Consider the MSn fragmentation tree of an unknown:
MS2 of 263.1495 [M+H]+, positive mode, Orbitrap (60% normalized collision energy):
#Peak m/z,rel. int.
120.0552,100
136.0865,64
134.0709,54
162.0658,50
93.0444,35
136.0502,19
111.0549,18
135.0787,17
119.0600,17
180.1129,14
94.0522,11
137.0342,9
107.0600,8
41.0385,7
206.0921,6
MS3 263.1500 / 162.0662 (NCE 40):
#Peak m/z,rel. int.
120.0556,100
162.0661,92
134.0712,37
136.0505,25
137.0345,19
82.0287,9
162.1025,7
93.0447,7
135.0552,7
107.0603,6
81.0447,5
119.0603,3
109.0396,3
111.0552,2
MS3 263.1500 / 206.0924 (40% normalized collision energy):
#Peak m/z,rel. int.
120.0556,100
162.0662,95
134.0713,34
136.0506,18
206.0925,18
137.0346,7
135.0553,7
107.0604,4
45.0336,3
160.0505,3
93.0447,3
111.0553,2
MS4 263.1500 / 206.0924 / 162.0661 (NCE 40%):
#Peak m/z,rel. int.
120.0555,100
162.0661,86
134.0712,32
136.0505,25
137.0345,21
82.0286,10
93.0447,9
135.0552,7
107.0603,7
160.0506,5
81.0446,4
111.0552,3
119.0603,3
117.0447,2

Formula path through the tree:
C13H19N4O2+, minus C5H11NO gives C8H8N3O+
C13H19N4O2+, minus C3H7N gives C10H12N3O2+, minus C2H4O gives C8H8N3O+
1. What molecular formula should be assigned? C13H18N4O2
2. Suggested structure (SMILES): O=C(Nc1cccnc1N1CCOCC1)NC1CC1
